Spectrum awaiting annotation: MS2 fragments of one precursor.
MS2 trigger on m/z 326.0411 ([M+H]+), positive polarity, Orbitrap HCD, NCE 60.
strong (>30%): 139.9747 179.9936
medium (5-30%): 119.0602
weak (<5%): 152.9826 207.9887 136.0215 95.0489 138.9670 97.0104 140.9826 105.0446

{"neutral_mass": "325.0344", "precursor_ion": "C16H12N3OS2+", "formula": "C16H11N3OS2", "smiles": "c1ccc(-c2noc(Cc3nc(-c4cccs4)cs3)n2)cc1"}
